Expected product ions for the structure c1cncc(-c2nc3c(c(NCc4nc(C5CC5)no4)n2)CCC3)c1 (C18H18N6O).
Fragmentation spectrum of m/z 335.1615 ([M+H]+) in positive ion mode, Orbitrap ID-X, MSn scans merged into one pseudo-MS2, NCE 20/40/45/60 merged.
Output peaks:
strong (>30%): 121.0759 [C7H9N2+] 225.1135 [C13H13N4+] 335.1613 [C18H19N6O+]
medium (5-30%): 53.0385 65.0385 67.0541 80.0494 [C5H6N+] 94.0650 196.0868 [C12H10N3+]
weak (<5%): 92.0494 105.0446 [C6H5N2+] 169.0760
